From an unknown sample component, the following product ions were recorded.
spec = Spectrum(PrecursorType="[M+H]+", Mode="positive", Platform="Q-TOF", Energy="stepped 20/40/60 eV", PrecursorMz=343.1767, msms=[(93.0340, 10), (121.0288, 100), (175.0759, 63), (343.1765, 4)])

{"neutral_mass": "342.1692", "precursor_ion": "C18H23N4O3+", "fragments": "175.0759 C11H11O2+; 121.0288 C7H5O2+; 93.0340 C6H5O+", "formula": "C18H22N4O3", "rdbe": "10", "groups": "amide; alcohol; benzene ring; pyrrolidine", "smiles": "O=C(c1ccc(OCC2CC2)cc1)N1CCC(O)(Cn2ccnn2)C1"}
